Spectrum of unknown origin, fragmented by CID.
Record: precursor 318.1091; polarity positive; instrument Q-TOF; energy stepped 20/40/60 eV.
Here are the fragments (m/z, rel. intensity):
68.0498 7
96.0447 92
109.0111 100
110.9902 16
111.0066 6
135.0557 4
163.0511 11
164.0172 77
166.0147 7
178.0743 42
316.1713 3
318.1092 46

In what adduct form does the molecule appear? [M+H]+
State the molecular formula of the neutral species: C15H15N3O5
Proposed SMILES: COc1ccc(-c2noc(=O)n2Cc2cc(C)no2)cc1OC
